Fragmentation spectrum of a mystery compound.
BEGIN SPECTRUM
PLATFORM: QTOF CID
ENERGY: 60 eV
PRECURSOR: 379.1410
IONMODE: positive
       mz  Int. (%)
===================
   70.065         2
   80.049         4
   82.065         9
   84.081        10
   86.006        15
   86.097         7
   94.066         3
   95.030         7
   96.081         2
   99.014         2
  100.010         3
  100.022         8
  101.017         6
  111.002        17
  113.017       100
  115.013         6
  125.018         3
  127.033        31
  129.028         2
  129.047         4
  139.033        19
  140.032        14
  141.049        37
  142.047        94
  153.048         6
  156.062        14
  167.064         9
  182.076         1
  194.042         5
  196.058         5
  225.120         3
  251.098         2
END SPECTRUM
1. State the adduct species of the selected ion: [M+H]+
2. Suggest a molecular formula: C18H20F2N4OS
3. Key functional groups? lactam; tertiary amine; benzene ring; thiazole; aryl fluoride
4. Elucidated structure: O=C1C(N2CCCN(c3nccs3)CC2)CCN1c1c(F)cccc1F
